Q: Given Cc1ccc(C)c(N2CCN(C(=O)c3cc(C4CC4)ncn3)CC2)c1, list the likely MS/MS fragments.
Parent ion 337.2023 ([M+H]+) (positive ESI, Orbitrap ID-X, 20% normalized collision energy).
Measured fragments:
148.112 0.12; 190.097 0.66; 216.113 0.08; 294.160 0.18; 319.191 0.06; 337.202 1.00
